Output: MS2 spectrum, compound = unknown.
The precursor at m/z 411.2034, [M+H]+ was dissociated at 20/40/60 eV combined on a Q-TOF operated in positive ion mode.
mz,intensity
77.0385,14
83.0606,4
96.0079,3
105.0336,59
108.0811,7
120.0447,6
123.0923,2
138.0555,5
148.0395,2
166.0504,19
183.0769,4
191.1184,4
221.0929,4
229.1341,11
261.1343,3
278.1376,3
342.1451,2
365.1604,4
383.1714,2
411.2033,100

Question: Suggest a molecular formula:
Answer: C22H26N4O4
Question: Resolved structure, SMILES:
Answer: O=C(NCC1CN(C(=O)c2ccccc2)C2CCN1C2)c1ncoc1C1CCCO1
